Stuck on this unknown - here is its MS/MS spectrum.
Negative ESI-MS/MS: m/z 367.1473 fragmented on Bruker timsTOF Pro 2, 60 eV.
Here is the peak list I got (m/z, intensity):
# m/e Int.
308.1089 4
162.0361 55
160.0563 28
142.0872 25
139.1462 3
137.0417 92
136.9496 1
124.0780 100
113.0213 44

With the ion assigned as [M-H]-, the free molecule has mass 367.1473 + 1.0073 = 368.1546.
Entry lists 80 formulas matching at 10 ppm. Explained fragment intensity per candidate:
C18H22F2N2O4 -0.5 ppm, 99%
C14H21FN8OS +0.7 ppm, 99%
C13H23ClF2N6O2 +1.8 ppm, 91%
C12H23F2N6O3P +2.3 ppm, 91%
Tie-break: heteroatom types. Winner C18H22F2N2O4 (-0.5 ppm, RDBE 8); runner-up C14H21FN8OS needs more element kinds.
Main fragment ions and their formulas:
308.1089 C16H16F2NO3-, loss of C2H5NO
162.0361 C9H5FNO-, loss of C9H16FNO3
160.0563 C10H7FN-, loss of C8H14FNO4
142.0872 C7H12NO2-, loss of C11H9F2NO2
113.0213 C6H3F2-, loss of C12H18N2O4
What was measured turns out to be CC(=O)NC(CC(=O)NC1CCC(C(=O)O)CC1)c1ccc(F)cc1F, i.e. C18H22F2N2O4.
